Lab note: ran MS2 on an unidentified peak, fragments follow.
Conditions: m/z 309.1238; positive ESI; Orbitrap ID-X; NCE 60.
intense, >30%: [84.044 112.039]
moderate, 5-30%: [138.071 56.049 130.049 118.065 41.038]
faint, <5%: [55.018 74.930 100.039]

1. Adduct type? [M+H]+
2. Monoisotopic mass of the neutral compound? 308.1172
3. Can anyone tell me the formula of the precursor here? C15H18FN2O4+
4. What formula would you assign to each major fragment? 138.071 C8H9FN+; 118.065 C8H8N+; 112.039 C5H6NO2+; 84.044 C4H6NO+; 56.049 C3H6N+
5. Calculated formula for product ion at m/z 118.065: C8H8N+
6. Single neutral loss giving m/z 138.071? C7H9NO4
7. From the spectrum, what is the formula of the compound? C15H17FN2O4
8. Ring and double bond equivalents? 8
9. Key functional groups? amide, imide, methoxy, benzene ring, aryl fluoride
10. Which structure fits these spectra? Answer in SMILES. COC(CNC(=O)CN1C(=O)CCC1=O)c1cccc(F)c1
